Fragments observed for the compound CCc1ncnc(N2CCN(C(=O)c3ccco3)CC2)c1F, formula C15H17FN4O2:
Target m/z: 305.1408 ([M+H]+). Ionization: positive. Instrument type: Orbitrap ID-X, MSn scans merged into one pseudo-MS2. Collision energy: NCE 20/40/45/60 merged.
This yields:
m/z | Height | Annotation
70.065 | 29 | C4H8N+
95.013 | 858 | C5H3O2+
138.055 | 26 | C7H8NO2+
141.082 | 39 | 
164.071 | 999 | C9H10NO2+
168.093 | 70 | C8H11FN3+
305.141 | 550 | C15H18FN4O2+
